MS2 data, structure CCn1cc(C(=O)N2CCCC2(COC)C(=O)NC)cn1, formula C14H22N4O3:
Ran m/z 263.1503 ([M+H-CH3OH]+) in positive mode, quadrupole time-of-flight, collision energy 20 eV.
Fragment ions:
High (>30%): 123.056 [C6H7N2O+], 263.151 [C13H19N4O2+]. Mid (5-30%): 95.024 [C4H3N2O+], 220.108 [C11H14N3O2+], 222.126 [C11H16N3O2+], 236.140 [C12H18N3O2+].
Collision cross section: 159.6
